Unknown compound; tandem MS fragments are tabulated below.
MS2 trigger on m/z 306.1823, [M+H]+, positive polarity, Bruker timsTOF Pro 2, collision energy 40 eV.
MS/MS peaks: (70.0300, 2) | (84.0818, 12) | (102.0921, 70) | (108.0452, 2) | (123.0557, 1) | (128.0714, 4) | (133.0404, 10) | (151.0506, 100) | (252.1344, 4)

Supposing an [M+H]+ ion, M works out to 306.1823 - 1.0073 = 305.1750 Da.
At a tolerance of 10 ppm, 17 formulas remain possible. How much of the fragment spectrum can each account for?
C16H23N3O3 +3.5 ppm, 97%
C11H24ClN7O +6.3 ppm, 90%
C10H24N7O2P +6.9 ppm, 94%
C9H20FN9O2 +8.6 ppm, 46%
The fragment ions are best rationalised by C16H23N3O3 (delta +3.5 ppm, RDBE 7).
Fragment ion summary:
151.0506 C7H7N2O2+, loss of C9H17NO
133.0404 C7H5N2O+, loss of C9H19NO2
128.0714 C6H10NO2+, loss of C10H14N2O
102.0921 C5H12NO+, loss of C11H12N2O2
84.0818 C5H10N+, loss of C11H14N2O3
ID: CC1CN(C(=O)NCc2ccnc(OCC3CC3)c2)CCO1  FORMULA: C16H23N3O3
